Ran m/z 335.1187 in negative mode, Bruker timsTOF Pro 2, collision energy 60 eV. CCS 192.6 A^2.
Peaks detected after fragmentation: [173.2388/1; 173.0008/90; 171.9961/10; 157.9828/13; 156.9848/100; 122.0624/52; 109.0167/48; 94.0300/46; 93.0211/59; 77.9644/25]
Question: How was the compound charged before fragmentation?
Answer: [M-H]-
Question: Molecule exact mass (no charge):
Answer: 336.1256
Question: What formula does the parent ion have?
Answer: C15H19N4O3S-
Question: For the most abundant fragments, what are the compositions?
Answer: 122.0624 C7H8NO-; 94.0300 C5H4NO-; 77.9644 NO2S-
Question: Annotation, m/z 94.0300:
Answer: C5H4NO-
Question: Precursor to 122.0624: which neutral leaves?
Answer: C8H11N3O2S
Question: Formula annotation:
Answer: C15H20N4O3S
Question: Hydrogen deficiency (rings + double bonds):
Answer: 8
Question: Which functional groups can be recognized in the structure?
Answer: sulfonamide; pyridine; imidazole
Question: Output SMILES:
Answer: C1CC(CNS(=O)(=O)c2ccc(OCC)nc2)Cc2nccn21
Question: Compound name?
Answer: 6-ethoxy-N-({5H,6H,7H,8H-imidazo[1,2-a]pyridin-7-yl}methyl)pyridine-3-sulfonamide
